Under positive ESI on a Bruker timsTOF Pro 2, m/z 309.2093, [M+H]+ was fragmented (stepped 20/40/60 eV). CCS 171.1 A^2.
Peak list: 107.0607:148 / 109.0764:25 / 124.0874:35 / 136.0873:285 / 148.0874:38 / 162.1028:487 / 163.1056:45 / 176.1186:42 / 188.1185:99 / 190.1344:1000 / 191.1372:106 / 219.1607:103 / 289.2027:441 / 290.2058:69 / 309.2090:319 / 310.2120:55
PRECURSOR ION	C16H26FN4O+
NEUTRAL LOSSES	FH (hydrogen fluoride) to 289.2027
FORMULA	C16H25FN4O
RDBE	6
SMILES	Cc1cc(C)nc(N2CCCC(N(C)C(=O)C(C)(C)F)C2)n1
